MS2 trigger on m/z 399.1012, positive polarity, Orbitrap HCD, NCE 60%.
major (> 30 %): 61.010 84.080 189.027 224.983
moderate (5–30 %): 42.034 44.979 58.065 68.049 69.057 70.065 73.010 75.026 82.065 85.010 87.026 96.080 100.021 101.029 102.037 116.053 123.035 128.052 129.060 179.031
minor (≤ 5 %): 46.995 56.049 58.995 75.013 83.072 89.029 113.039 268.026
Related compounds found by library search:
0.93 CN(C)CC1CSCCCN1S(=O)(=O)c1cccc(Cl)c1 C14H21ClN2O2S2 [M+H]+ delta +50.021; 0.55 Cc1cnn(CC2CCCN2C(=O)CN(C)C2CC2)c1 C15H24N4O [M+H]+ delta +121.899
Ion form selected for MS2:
[M+H]+
Neutral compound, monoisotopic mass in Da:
398.0946
Possible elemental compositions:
C12H17ClF6N4O2 (-1.3 ppm), C15H21F3N2O3S2 (-1.6 ppm), C23H14F4O2 (+2.3 ppm); 102 CHNOPSFCl formulas within 5 ppm
What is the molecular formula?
C15H21F3N2O3S2
What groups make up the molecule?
tertiary amine; sulfonamide; thioether; benzene ring; trifluoromethyl
Suggested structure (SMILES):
CN(C)CC1CSCCCN1S(=O)(=O)c1ccc(OC(F)(F)F)cc1
